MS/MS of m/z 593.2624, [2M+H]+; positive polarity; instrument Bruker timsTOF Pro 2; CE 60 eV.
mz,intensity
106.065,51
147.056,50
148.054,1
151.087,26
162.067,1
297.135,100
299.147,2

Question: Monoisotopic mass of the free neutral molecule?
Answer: 296.1273
Question: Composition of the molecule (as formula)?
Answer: C16H16N4O2
Question: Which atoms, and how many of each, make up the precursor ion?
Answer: C32H33N8O4+
Question: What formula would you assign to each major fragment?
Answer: 297.135 C16H17N4O2+; 151.087 C8H11N2O+; 147.056 C8H7N2O+; 106.065 C7H8N+
Question: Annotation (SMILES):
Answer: O=C(CCc1ccncc1)NCc1ccc2[nH]c(=O)[nH]c2c1
